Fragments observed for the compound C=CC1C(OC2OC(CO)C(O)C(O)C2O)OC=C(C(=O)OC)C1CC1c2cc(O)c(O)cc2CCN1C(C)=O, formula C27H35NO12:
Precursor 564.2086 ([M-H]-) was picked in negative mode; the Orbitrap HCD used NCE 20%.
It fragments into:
minor [below 5%]:
204.0657 [C11H10NO3-]	220.0973 [C12H14NO3-]	384.1433 [C21H22NO6-]
moderate [5-30%]:
95.0501 [C6H7O-]	162.0559 [C9H8NO2-]	300.0858	300.1228 [C17H18NO4-]	332.1122 [C17H18NO6-]	370.1271 [C17H22O9-]	402.1538 [C21H24NO7-]
major [above 30% of base peak]:
127.0400 [C6H7O3-]	564.2065 [C27H34NO12-]
